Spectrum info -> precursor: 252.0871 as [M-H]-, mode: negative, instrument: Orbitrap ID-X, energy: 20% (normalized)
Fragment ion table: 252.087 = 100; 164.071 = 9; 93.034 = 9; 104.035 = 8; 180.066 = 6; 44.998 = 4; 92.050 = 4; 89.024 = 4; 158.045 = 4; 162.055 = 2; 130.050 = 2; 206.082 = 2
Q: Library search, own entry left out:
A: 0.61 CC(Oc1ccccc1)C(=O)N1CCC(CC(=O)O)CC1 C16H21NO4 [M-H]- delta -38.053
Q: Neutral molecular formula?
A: C12H15NO5
Q: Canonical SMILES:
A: CC(Oc1ccccc1)C(=O)NCC(O)C(=O)O
